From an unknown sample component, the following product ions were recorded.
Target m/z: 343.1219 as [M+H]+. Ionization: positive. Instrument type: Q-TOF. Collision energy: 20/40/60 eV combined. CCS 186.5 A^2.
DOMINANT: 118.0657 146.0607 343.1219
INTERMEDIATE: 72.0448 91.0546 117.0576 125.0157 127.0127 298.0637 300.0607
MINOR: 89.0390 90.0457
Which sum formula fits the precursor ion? C19H20ClN2O2+. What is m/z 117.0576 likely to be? C8H7N+. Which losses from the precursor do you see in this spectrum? C2H7N (dimethylamine or ethylamine) to 298.0637. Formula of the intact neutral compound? C19H19ClN2O2. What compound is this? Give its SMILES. CN(C)C(=O)c1ccc2c(c1)CCN2C(=O)Cc1ccccc1Cl.
